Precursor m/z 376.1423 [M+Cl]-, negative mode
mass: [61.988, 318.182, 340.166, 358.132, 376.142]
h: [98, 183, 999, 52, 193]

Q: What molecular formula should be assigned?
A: C19H23N3O3
Q: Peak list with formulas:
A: 340.166 C19H22N3O3-
Q: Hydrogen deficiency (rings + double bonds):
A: 10
Q: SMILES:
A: CNC(=O)c1cccc(NC(=O)CC2(n3cccc3)CCOCC2)c1
Q: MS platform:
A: Orbitrap ID-X
Q: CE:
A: NCE 20
